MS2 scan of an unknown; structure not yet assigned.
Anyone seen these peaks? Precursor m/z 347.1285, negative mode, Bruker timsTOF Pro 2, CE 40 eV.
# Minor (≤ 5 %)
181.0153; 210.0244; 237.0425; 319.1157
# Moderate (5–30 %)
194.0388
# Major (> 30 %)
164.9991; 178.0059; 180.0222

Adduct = [M-H]-
Formula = C17H21ClN4O2
Smiles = n1nc(-c2ccc(Cl)c(OC)c2)cn1CC(=O)NC1CCCCC1
